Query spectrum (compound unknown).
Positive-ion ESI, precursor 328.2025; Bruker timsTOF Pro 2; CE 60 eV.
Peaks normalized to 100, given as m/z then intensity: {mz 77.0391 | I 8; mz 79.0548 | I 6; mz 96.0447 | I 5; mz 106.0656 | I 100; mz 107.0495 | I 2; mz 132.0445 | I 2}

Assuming [M+H]+, what neutral mass results? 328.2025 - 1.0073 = 327.1952 Da.
Formula: C19H25N3O2, +1.7 ppm, RDBE 9 (one of 27 candidates at 10 ppm).
So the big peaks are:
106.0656 C7H8N+, loss of C12H18N2O2
96.0447 C5H6NO+, loss of C14H20N2O
79.0548 C6H7+, loss of C13H19N3O2
77.0391 C6H5+, loss of C13H21N3O2; phenyl
Give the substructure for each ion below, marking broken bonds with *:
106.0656 *Cc1ccc(N*)cc1
96.0447 *Cc1cc(C)on1
79.0548 *c1ccc(*)cc1
77.0391 *c1ccc(*)cc1
Verdict: c1c(CC(=O)Nc2ccc(CN3CCCC(C)C3)cc2)noc1C (formula C19H25N3O2).
